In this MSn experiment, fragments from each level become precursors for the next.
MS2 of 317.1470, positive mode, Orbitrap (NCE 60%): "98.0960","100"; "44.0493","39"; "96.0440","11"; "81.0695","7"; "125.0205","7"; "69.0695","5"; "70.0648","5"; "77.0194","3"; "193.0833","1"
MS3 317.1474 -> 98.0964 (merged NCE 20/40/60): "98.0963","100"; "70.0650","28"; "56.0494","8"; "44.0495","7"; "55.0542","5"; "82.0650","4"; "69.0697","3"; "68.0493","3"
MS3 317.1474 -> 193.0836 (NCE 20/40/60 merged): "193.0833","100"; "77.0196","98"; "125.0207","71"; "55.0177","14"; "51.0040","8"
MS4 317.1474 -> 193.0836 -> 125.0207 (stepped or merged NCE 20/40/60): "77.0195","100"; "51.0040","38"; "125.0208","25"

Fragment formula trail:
C15H20F3N2O2+ -(C9H8F3NO2)-> C6H12N+
C15H20F3N2O2+ -(C6H8N2O)-> C9H12F3O+ -(C5H8)-> C4H4F3O+
1. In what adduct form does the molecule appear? [M+H]+
2. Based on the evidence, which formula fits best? C15H19F3N2O2
3. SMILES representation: O=C(CCC(F)(F)F)N1CCCC(COc2ccncc2)C1
